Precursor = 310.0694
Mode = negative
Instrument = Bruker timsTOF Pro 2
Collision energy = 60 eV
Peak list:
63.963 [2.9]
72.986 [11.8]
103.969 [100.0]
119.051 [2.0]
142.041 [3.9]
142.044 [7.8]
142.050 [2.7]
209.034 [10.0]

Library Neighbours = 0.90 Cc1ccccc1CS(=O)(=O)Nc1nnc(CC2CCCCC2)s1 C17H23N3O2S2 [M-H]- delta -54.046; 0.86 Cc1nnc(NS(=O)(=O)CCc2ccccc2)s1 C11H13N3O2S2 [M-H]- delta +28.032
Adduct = [M-H]-
Formula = C13H17N3O2S2
Fragments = 142.044 C5H8N3S-
Smiles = CC(C)c1nnc(NS(=O)(=O)CCc2ccccc2)s1
